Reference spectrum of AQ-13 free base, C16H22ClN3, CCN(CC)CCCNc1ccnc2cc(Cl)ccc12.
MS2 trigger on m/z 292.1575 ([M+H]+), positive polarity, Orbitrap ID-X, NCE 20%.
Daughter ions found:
mass_to_charge 292.158 intensity 1000 label C16H23ClN3+ | mass_to_charge 219.069 intensity 178 label C12H12ClN2+ | mass_to_charge 164.026 intensity 279 label C9H7ClN+ | mass_to_charge 114.128 intensity 324 label C7H16N+ | mass_to_charge 100.112 intensity 122 label C6H14N+ | mass_to_charge 86.096 intensity 66 label C5H12N+
